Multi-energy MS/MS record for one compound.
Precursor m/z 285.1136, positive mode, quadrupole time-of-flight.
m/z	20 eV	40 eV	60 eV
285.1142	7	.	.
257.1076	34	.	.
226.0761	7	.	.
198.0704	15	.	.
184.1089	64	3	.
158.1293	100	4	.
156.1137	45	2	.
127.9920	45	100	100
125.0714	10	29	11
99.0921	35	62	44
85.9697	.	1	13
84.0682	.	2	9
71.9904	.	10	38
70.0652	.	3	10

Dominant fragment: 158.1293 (C7H16N3O+) at low energy, 127.9920 (C3H2N3OS+) at high energy.
adduct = [M+H]+
formula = C10H16N6O2S
smiles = CNC(=O)CN1CCN(C(=O)Nc2cnns2)CC1
